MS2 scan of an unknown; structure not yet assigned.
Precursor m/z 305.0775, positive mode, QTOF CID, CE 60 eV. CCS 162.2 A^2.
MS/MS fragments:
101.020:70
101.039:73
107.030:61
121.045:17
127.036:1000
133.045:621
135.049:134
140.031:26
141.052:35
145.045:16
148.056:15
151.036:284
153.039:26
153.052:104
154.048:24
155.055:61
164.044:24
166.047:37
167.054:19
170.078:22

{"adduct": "[M+H]+", "formula": "C12H14F2N2O3S", "smiles": "CNS(=O)(=O)CC(=O)NC1CC1c1cccc(F)c1F"}
